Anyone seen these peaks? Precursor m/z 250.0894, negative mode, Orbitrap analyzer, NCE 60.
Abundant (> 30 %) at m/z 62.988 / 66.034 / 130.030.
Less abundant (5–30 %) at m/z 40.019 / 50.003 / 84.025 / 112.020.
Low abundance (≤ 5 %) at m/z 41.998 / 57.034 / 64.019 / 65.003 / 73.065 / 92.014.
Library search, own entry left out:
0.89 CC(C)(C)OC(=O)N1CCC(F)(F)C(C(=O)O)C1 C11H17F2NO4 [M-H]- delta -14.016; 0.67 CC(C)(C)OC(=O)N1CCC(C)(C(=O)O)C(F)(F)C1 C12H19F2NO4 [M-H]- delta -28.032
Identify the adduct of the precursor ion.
[M-H]-
Formulas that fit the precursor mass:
C6H14FN7OS (+0.9 ppm), C10H15F2NO4 (-0.9 ppm), C8H18ClN5S (-1.9 ppm), C10H19Cl2N3 (+4.3 ppm), C11H16F3NS (+4.5 ppm); 6 CHNOPSFCl formulas within 5 ppm
Empirical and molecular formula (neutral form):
C10H15F2NO4
Note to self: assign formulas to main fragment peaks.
112.020 C5H3FNO-; 84.025 C4H3FN-; 73.065 C4H9O-; 66.034 C4H4N-; 57.034 C3H5O-; 50.003 C3N-; 41.998 CNO-; 40.019 C2H2N-
Assigned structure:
CC(C)(C)OC(=O)N1CC(C(=O)O)(C(F)F)C1
